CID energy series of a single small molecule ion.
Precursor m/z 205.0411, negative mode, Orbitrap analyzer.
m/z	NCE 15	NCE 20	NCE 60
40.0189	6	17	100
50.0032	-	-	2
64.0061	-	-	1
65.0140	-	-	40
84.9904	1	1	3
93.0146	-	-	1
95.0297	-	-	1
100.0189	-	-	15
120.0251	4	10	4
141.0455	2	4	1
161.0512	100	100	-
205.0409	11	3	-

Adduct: [M-H]-. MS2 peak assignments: 161.0512 C9H6FN2-, 65.0140 C3HN2-. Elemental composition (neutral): C10H7FN2O2. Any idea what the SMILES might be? O=C(O)c1cc(-c2ccc(F)cc2)n[nH]1.
